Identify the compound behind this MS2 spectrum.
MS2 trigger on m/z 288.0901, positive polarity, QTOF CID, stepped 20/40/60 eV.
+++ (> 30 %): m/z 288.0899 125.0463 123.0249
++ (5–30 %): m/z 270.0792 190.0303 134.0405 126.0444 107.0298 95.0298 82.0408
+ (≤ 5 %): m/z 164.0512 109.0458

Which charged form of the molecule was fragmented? [M+H]+. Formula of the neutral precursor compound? C13H10FN5O2. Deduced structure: Cc1nc(NC(=O)c2cc(-c3ccccc3F)on2)n[nH]1. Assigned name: 5-(2-fluorophenyl)-N-(5-methyl-1H-1,2,4-triazol-3-yl)-1,2-oxazole-3-carboxamide.
